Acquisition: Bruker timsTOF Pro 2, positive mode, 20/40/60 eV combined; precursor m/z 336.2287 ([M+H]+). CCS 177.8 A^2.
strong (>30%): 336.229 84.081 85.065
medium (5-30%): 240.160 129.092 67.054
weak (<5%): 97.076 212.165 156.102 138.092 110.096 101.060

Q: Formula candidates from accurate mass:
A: C18H29N3O3 (+1.6 ppm), C13H30ClN7O (+4.1 ppm), C16H26FN7 (-5.8 ppm), C15H33N3O3S (-8.5 ppm); 16 CHNOPSFCl formulas within 10 ppm
Q: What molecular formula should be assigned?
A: C18H29N3O3
Q: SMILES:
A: CCc1nccn1C1CCCN(C(=O)C(C)OCC2CCCO2)C1
